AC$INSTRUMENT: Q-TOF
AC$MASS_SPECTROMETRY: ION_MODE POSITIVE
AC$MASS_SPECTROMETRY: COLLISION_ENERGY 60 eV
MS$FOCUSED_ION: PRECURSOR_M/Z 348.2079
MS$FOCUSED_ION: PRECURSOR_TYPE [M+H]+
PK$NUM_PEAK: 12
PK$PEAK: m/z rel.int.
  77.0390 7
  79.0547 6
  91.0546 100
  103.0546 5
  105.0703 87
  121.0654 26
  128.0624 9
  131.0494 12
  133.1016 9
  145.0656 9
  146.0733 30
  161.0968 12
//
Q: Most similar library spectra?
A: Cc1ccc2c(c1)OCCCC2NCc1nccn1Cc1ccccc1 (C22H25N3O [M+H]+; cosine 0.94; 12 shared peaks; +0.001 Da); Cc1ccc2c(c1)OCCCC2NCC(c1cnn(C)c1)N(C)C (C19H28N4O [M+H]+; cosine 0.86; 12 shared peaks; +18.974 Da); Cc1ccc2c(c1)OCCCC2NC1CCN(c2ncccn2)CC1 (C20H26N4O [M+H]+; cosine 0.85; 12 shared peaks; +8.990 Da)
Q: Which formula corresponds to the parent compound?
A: C22H25N3O
Q: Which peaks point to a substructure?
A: 91.0546 = benzyl/tropylium, 77.0390 = phenyl
Q: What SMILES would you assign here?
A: Cc1ccc2c(c1)C(NCc1nccn1Cc1ccccc1)CCCO2
Q: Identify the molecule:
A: N-[(1-benzyl-1H-imidazol-2-yl)methyl]-7-methyl-2,3,4,5-tetrahydro-1-benzoxepin-5-amine
